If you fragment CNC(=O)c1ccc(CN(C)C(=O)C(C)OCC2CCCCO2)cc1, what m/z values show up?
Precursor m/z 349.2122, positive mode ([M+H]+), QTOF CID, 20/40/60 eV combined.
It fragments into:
120.081,999 C8H10N+
148.076,990 C9H10NO+
349.213,369 C19H29N2O4+
179.119,225 C10H15N2O+
81.070,185 C6H9+
99.081,178 C6H11O+
251.140,114 C13H19N2O3+
143.107,65 C8H15O2+
79.054,65 C6H7+
205.134,51 C12H17N2O+
91.054,49 C7H7+
118.042,42 C8H6O+
107.049,41 C7H7O+
233.129,37 C13H17N2O2+
162.092,37 C10H12NO+
190.087,37 C11H12NO2+
